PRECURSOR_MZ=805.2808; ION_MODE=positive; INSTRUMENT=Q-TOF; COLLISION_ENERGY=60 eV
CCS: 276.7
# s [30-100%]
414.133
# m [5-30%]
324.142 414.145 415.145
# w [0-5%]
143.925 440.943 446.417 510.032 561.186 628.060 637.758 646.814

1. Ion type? [2M+Na]+
2. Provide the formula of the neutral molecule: C17H24ClF2N3O3
